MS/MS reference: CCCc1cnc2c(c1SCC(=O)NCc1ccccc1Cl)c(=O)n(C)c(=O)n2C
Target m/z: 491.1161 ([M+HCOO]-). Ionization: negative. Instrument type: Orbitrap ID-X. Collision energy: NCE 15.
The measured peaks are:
strong (>30%): 278.096 445.111 [C21H22ClN4O3S-]
medium (5-30%): 44.998 211.994 [C9H7ClNOS-]
